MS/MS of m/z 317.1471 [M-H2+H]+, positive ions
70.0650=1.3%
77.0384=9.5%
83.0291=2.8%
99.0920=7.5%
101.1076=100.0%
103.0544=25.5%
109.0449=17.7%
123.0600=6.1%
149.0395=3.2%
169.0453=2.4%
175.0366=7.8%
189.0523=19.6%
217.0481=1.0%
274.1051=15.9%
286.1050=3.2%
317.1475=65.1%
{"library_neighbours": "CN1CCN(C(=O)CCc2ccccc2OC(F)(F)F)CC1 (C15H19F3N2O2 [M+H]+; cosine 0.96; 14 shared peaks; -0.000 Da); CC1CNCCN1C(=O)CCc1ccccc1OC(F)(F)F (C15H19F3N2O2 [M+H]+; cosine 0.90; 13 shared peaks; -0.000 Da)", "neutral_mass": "318.1544", "formula": "C18H20F2N2O", "fragments": "109.0449 C7H6F+; 103.0544 C8H7+; 101.1076 C5H13N2+", "diagnostic_ions": "109.0449 = fluorobenzyl, 77.0384 = phenyl", "smiles": "c1ccccc1C(CC(=O)N(C)C)NCc1cc(F)cc(F)c1", "instrument": "Bruker timsTOF Pro 2", "collision_energy": "stepped 20/40/60 eV", "ccs": "165.2"}
